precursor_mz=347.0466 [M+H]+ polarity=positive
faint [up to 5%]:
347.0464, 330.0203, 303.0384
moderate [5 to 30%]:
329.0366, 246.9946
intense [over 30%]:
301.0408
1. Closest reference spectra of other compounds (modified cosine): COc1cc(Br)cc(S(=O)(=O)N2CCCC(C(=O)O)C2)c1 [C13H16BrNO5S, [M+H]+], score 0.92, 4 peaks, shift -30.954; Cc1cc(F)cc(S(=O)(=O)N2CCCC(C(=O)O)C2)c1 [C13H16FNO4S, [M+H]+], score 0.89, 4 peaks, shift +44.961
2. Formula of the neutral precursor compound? C13H15ClN2O5S
3. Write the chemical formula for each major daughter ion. 329.0366 C13H14ClN2O4S+, 301.0408 C12H14ClN2O3S+, 246.9946 C8H8ClN2O3S+
4. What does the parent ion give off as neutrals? H2O (water) to 329.0366, CH2O2 (formic acid (or H2O + CO)) to 301.0408
5. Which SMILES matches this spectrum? NC(=O)c1cc(Cl)cc(S(=O)(=O)N2CCCC(C(=O)O)C2)c1
6. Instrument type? Bruker timsTOF Pro 2
7. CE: 20 eV
8. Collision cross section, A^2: 174.2
